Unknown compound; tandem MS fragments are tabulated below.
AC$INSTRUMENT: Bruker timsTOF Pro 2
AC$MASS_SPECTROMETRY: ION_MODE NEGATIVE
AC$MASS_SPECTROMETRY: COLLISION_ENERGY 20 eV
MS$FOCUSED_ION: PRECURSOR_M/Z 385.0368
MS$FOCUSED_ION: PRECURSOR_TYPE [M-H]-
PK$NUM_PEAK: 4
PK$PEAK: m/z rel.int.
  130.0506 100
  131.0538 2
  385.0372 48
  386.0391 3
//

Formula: C16H16Cl2N2O5
Smiles: O=C(O)C1CN(C(=O)C2CCN(c3cc(Cl)ccc3Cl)C2=O)CCO1
Name: 4-[1-(2,5-dichlorophenyl)-2-oxopyrrolidine-3-carbonyl]morpholine-2-carboxylic acid
